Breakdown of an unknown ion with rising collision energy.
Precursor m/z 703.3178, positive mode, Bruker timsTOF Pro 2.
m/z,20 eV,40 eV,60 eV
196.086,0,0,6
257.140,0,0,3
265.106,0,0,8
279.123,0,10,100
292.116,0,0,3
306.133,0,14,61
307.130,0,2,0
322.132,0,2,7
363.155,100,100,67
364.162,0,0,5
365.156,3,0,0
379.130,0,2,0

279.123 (C14H16N4NaO+) becomes the base peak at high energy, while 363.155 (C17H20N6NaO2+) holds that role at low energy.
What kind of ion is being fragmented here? [2M+Na]+
Which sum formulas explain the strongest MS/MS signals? 363.155 C17H20N6NaO2+, 279.123 C14H16N4NaO+
Suggest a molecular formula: C17H20N6O2
Which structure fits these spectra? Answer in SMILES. COC1CC(c2nc(-c3cccnc3)c[nH]2)N(Cc2nonc2C)C1
